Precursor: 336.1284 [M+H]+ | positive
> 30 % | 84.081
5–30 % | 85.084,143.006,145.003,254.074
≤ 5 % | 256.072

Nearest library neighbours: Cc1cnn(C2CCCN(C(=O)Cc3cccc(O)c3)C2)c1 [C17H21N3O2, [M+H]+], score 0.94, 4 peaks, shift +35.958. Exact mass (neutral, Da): 335.1201. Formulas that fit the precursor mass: C17H19ClFN3O (+3.1 ppm), C16H19FN3O2P (+3.7 ppm), C15H13N9O (-9.5 ppm); 58 CHNOPSFCl formulas within 10 ppm. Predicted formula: C17H19ClFN3O. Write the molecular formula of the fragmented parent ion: C17H20ClFN3O+. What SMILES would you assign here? Cc1cnn(C2CCCN(C(=O)Cc3c(F)cccc3Cl)C2)c1. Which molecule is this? 2-(2-chloro-6-fluorophenyl)-1-[3-(4-methyl-1H-pyrazol-1-yl)piperidin-1-yl]ethan-1-one. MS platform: Bruker timsTOF Pro 2. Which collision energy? 40 eV. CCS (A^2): 172.1.
